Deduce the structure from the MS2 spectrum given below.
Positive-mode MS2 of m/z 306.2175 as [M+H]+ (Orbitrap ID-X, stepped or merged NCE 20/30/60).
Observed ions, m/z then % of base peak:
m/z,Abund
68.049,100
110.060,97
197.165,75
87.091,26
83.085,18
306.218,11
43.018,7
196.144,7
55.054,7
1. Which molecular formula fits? C17H27N3O2
2. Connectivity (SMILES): Cc1noc(C)c1CN1CCN(C(=O)C2CCCCC2)CC1
